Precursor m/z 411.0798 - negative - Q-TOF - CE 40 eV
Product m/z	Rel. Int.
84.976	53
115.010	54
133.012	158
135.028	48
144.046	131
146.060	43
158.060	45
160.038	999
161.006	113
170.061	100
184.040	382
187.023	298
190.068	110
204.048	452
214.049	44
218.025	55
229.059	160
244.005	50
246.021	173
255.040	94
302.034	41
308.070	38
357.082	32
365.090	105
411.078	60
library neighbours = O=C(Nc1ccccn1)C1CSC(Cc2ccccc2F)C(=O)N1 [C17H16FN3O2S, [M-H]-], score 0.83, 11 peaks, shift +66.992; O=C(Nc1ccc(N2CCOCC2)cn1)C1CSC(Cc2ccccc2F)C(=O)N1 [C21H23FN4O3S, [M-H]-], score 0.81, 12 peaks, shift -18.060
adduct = [M-H]-
formula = C19H16F4N2O2S
fragments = 246.021 C10H7F3NOS-; 229.059 C10H8F3N2O-; 184.040 C11H6NO2-; 160.038 C7H5F3N-; 144.046 C9H6NO-
smiles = O=C(Nc1cccc(C(F)(F)F)c1)C1CSC(Cc2ccccc2F)C(=O)N1
